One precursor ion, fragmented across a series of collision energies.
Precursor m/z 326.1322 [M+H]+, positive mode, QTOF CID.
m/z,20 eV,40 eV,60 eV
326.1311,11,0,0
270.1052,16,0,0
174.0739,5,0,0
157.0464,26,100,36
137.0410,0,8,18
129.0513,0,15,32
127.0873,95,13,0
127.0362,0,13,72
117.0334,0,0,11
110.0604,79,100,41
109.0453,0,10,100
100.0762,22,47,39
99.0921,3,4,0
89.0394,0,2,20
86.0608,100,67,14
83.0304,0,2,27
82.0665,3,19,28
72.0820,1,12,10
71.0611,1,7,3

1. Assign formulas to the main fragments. 270.1052 C12H14F2N3O2+, 157.0464 C8H7F2O+, 129.0513 C7H7F2+, 127.0873 C6H11N2O+, 127.0362 C7H5F2+, 117.0334 C8H5O+, 110.0604 C6H8NO+, 109.0453 C7H6F+
2. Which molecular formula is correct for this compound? C15H17F2N3O3
3. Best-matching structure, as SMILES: c1(F)cc(O)cc(F)c1CCNC(=O)Nc1c(C)noc1CC
